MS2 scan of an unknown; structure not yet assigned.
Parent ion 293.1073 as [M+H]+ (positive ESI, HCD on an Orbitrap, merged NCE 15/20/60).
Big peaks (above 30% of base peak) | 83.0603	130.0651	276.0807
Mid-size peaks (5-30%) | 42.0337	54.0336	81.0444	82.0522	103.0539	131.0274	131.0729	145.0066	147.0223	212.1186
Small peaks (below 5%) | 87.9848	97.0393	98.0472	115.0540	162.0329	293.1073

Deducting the [M+H]+ adduct from the precursor gives 293.1073 - 1.0073 = 292.1000 Da.
20 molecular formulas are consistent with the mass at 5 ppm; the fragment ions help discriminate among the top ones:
C13H13F5N2 +0.5 ppm, 90%
C13H16N4O2S +2.1 ppm, 100%
C8H11F3N8O -2.6 ppm, 88%
Peak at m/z 87.9848: consistent with C2H2NOS+ from C13H16N4O2S, impossible for C13H13F5N2.
Formula C13H16N4O2S matches the most product ion signal (+2.1 ppm, 8 rings plus double bonds).
Peak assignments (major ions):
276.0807 C13H14N3O2S+, loss of ammonia (H3N)
130.0651 C9H8N+, loss of C4H9N3O2S
103.0539 C8H7+, loss of C5H10N4O2S
83.0603 C4H7N2+, loss of C9H10N2O2S
42.0337 C2H4N+, loss of C11H13N3O2S
Here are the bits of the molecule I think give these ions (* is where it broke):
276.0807 *C1c2ccccc2CC1NS(=O)(=O)c1cn(C)cn1
130.0651 *C1Cc2ccccc2C1N
83.0603 *c1cn(C)cn1
Answer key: N-[(1R,2R)-1-amino-2,3-dihydro-1H-inden-2-yl]-1-methyl-1H-imidazole-4-sulfonamide (C13H16N4O2S); SMILES c12ccccc1C(N)C(NS(=O)(=O)c1cn(C)cn1)C2
